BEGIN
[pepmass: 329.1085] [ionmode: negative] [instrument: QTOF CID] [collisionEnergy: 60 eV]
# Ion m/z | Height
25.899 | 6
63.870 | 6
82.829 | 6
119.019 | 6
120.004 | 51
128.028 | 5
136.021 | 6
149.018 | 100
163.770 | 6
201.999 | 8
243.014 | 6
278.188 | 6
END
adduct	[M-H]-
formula	C16H18N4O2S
fragments	149.018 C7H5N2S-
groups	amide; pyrrolidine; thiophene; pyrazole
smiles	NC(=O)C12CCCC1CN(C(=O)c1c[nH]nc1-c1ccsc1)C2
name	rac-(3aR,6aR)-2-[3-(thiophen-3-yl)-1H-pyrazole-4-carbonyl]-octahydrocyclopenta[c]pyrrole-3a-carboxamide
